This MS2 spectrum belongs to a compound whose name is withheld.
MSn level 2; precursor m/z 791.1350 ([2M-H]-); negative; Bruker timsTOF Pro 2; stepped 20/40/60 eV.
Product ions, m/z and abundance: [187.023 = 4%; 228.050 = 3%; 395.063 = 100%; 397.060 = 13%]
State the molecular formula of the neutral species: C16H12ClF3N6O. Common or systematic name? 1-(4-chlorophenyl)-3-{[5-(trifluoromethyl)-[1,2,4]triazolo[1,5-a]pyrimidin-7-yl]amino}pyrrolidin-2-one. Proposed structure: O=C1C(Nc2cc(C(F)(F)F)nc3ncnn23)CCN1c1ccc(Cl)cc1.
